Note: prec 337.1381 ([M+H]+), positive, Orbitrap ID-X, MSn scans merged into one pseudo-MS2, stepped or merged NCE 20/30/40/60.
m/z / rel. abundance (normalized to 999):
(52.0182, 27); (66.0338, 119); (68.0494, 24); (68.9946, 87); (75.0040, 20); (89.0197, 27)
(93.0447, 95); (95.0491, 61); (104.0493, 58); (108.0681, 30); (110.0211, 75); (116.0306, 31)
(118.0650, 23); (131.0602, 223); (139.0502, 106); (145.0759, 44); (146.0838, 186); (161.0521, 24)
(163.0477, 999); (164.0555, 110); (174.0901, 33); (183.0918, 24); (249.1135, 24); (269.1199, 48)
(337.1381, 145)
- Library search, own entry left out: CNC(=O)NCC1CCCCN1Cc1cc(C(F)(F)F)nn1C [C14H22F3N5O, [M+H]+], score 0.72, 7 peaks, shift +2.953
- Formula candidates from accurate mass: C15H15F3N6 (-0.6 ppm), C12H24F4N2S2 (-2.6 ppm), C12H16F4N6O (-4.0 ppm), C10H24ClF2N4O2P (+4.4 ppm); 32 CHNOPSFCl formulas within 5 ppm
- Determine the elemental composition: C15H15F3N6
- Which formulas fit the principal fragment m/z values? 174.0901 C9H10N4+; 164.0555 C6H7F3N2+; 163.0477 C6H6F3N2+; 116.0306 C5H4F2N+; 104.0493 C7H6N+; 93.0447 C5H5N2+; 68.9946 CF3+; 66.0338 C4H4N+
- Proposed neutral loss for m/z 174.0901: C6H6F3N2
- Functional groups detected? aniline nitrogen; benzene ring; pyrazole; trifluoromethyl
- SMILES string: CNc1cccc(-c2cn(Cc3cc(C(F)(F)F)nn3C)nn2)c1
